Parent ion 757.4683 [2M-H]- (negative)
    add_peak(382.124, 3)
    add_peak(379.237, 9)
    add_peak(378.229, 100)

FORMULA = C22H29N5O
PRECURSOR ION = C44H57N10O2-
FRAGMENTS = 378.229 C22H28N5O-
INSTRUMENT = Bruker timsTOF Pro 2
COLLISION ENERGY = 40 eV
CCS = 276.4
